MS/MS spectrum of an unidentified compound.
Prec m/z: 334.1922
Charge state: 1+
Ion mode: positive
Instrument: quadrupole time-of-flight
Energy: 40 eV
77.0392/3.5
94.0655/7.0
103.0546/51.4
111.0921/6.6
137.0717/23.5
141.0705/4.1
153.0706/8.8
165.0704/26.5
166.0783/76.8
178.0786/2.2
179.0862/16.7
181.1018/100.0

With [M+H]+ as the ion type, we get M = 334.1922 - 1.0073 = 333.1849.
Candidate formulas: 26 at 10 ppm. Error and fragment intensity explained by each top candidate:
C21H23N3O +2.4 ppm, 100%
C11H24FN9S -3.1 ppm, 91%
C11H21F2N9O +3.6 ppm, 98%
C14H20FN9 +7.1 ppm, 93%
Final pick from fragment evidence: C21H23N3O, at +2.4 ppm, RDBE 12.
Fragment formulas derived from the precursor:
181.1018 C14H13+, loss of C7H11N3O
179.0862 C14H11+, loss of C7H13N3O
137.0717 C7H9N2O+, loss of C14H15N
111.0921 C6H11N2+, loss of C15H13NO
103.0546 C8H7+, loss of C13H17N3O
94.0655 C6H8N+, loss of C15H16N2O
77.0392 C6H5+, loss of C15H19N3O; phenyl
Candidate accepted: N#CC1CCN(C(=O)NC(Cc2ccccc2)c2ccccc2)CC1, C21H23N3O.
